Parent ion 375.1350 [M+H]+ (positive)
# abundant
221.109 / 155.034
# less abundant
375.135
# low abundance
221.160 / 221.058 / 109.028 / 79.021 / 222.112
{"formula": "C19H19FN2O5", "groups": "alcohol, tertiary amine, benzene ring, piperidine, aryl fluoride", "smiles": "O=c1cc(CO)oc(CN2CCC(c3noc4cc(F)ccc34)CC2)c1O", "instrument": "Orbitrap ID-X", "collision_energy": "NCE 20"}
